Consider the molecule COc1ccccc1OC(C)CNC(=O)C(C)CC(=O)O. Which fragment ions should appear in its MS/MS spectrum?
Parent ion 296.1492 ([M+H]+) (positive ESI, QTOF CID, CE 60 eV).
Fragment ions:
159.0690 / 6% [C10H9NO+], 154.0873 / 11% [C8H12NO2+], 126.0911 / 12% [C7H12NO+], 110.0366 / 60% [C6H6O2+], 109.0661 / 8% [C7H9O+], 108.0813 / 12% [C7H10N+], 98.0607 / 11% [C5H8NO+], 96.0458 / 11% [C5H6NO+], 92.0261 / 5% [C6H4O+], 87.0454 / 26% [C4H7O2+], 86.0604 / 7% [C4H8NO+], 84.0810 / 23% [C5H10N+], 84.0452 / 100% [C4H6NO+], 83.0865 / 12%, 81.0705 / 14% [C6H9+], 79.0555 / 11% [C6H7+], 77.0397 / 18% [C6H5+], 69.0346 / 92% [C4H5O+], 68.0503 / 9% [C4H6N+]
